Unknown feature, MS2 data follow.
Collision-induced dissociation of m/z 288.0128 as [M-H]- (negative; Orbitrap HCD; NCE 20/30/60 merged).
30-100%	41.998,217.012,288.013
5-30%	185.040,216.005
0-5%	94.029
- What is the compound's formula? C14H8FNO3S
- Structure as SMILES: O=C1NC(=O)C(=Cc2ccc(-c3ccc(F)cc3)o2)S1
